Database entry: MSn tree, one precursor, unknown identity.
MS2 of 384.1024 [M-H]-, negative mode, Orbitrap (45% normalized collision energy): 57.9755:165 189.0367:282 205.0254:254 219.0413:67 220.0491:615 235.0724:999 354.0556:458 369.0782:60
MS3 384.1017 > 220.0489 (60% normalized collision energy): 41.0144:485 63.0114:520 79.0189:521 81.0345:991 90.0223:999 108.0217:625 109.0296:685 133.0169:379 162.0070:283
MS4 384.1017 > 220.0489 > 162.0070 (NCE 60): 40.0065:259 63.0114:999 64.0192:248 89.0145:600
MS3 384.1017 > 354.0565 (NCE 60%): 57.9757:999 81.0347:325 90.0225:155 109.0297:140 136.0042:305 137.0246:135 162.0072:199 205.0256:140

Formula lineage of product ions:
C19H18N3O4S- -(C2H6)-> C17H12N3O4S-
Formula: C19H19N3O4S
Smiles: COc1cc(C(=O)Nc2nnc(Cc3ccccc3)s2)cc(OC)c1OC
Name: N-(5-benzyl-1,3,4-thiadiazol-2-yl)-3,4,5-trimethoxybenzamide
